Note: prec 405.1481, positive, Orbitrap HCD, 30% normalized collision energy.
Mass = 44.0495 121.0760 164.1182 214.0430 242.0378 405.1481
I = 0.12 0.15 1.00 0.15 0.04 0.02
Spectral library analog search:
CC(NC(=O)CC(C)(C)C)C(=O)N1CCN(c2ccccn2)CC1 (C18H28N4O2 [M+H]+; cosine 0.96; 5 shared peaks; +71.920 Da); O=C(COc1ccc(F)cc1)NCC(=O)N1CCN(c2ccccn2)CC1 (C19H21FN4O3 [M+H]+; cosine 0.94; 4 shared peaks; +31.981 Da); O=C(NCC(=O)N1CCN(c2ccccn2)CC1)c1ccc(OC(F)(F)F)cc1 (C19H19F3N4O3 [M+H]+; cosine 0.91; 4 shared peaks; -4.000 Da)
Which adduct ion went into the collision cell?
[M+H]+
What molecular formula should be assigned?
C20H22ClFN4O2
What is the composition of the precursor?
C20H23ClFN4O2+
Annotate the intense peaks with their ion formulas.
242.0378 C11H10ClFNO2+; 214.0430 C10H10ClFNO+; 164.1182 C9H14N3+; 121.0760 C7H9N2+; 44.0495 C2H6N+
What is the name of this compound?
2-(2-CHLORO-6-FLUOROPHENYL)-N-{1-OXO-1-[4-(PYRIDIN-2-YL)PIPERAZIN-1-YL]PROPAN-2-YL}ACETAMIDE
Candidate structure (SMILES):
CC(NC(=O)Cc1c(F)cccc1Cl)C(=O)N1CCN(c2ccccn2)CC1
